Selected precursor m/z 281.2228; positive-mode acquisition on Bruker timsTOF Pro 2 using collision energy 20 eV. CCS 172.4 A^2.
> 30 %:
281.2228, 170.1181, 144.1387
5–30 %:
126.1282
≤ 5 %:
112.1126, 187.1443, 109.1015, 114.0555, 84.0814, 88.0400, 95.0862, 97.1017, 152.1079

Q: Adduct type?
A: [M+H]+
Q: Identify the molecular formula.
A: C16H28N2O2
Q: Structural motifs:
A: alcohol, urea, piperidine
Q: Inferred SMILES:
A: CCC1(CO)CCN(C(=O)NCC2=CCCCC2)CC1
